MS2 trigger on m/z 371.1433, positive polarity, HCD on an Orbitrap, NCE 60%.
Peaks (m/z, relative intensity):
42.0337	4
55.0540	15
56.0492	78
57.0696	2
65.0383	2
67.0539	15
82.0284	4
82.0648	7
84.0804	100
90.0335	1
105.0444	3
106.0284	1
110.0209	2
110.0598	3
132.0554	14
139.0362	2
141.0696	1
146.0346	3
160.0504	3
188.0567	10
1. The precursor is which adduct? [M+H]+
2. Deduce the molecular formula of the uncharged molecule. C15H17F3N6O2
3. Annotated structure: N(C(=O)N1CCCC(OCC(F)(F)F)C1)c1ccc(-n2cnnn2)cc1
4. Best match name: N-[4-(1H-1,2,3,4-tetrazol-1-yl)phenyl]-3-(2,2,2-trifluoroethoxy)piperidine-1-carboxamide
